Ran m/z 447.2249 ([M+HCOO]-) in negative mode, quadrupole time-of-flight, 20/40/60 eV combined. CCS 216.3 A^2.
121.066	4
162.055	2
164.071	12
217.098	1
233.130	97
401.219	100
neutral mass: 402.2267
formula: C21H30N4O4
fragments: 401.219 C21H29N4O4-; 233.130 C13H17N2O2-; 164.071 C9H10NO2-; 121.066 C8H9O-
neutral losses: CH2O2 (formic acid from the adduct) to 401.219
rdbe: 9
smiles: CCCN1CC(NC(=O)N2CCN(C(=O)c3ccc(C)c(OC)c3)CC2)CC1=O
